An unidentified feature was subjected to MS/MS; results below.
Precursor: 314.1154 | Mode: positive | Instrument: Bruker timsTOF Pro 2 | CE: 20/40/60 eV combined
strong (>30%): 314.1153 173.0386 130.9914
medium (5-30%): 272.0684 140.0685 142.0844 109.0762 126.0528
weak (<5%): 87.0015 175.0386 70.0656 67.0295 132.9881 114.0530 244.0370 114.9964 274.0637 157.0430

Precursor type [M+H]+; M(neutral) = 314.1154 - 1.0073 = 313.1081 Da.
Elemental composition C11H18F3N3O2S (+3.0 ppm, RDBE 3), picked from 42 formulas within 10 ppm.
How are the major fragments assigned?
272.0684 C8H13F3N3O2S+, loss of propene (C3H6)
173.0386 C6H9N2O2S+, loss of C5H10F3N
142.0844 C5H11F3N+, loss of C6H8N2O2S
140.0685 C5H9F3N+, loss of C6H10N2O2S
130.9914 C3H3N2O2S+, loss of C8H16F3N
126.0528 C4H7F3N+, loss of C7H12N2O2S
109.0762 C6H9N2+, loss of C5H10F3NO2S
87.0015 C2H3N2S+, loss of C9H16F3NO2
Candidate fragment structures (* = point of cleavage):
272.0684 *n1cnc(S(=O)(=O)N(CC)CCC(F)(F)F)c1
173.0386 *S(=O)(=O)c1cn(C(C)C)cn1
142.0844 *N(CC)CCC(F)(F)F
140.0685 *N(CC)CCC(F)(F)F
Assigned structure CCN(CCC(F)(F)F)S(=O)(=O)c1cn(C(C)C)cn1; molecular formula C11H18F3N3O2S.
